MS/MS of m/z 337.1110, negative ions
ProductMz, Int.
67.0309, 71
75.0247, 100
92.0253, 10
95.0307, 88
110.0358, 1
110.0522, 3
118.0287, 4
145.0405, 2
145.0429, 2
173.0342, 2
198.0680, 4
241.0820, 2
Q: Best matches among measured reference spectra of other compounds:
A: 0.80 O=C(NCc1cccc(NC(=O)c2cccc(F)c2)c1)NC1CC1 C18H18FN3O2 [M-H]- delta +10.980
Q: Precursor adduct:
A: [M-H]-
Q: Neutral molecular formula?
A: C18H15FN4O2
Q: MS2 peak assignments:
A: 118.0287 C7H4NO-; 95.0307 C6H4F-; 92.0253 C4H2N3-
Q: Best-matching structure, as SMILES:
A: O=C(NCc1cccc(NC(=O)c2cccc(F)c2)c1)c1cn[nH]c1
Q: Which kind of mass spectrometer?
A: Bruker timsTOF Pro 2
Q: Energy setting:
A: 60 eV
Q: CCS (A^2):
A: 179.4
